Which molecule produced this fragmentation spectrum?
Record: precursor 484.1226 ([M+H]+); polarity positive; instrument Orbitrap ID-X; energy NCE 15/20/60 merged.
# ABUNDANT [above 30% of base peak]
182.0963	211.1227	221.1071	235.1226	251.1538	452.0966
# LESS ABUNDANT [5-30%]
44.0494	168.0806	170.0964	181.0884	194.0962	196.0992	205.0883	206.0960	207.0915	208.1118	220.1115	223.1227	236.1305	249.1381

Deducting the [M+H]+ adduct from the precursor gives 484.1226 - 1.0073 = 483.1153 Da.
Allowing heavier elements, C24H26BrN3O3 fits at -0.9 ppm (RDBE 13).
Fragment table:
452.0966 C23H23BrN3O2+, loss of methanol (CH4O)
235.1226 C16H15N2+, loss of C8H12BrNO3
221.1071 C15H13N2+, loss of C9H14BrNO3
211.1227 C14H15N2+, loss of C10H12BrNO3
182.0963 C13H12N+, loss of C11H15BrN2O3
Which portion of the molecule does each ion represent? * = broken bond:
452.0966 *C12CC(COC(=O)c3cncc(Br)c3)CN(C)C1Cc1cn(C)c3cccc2c13
235.1226 *C1CN(C)C2Cc3cn(C)c4cccc(c34)C2(*)C1
Identification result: nicergoline (C24H26BrN3O3) with SMILES C1(COC(=O)c2cncc(Br)c2)CN(C)C2Cc3cn(C)c4cccc(c34)C2(OC)C1.
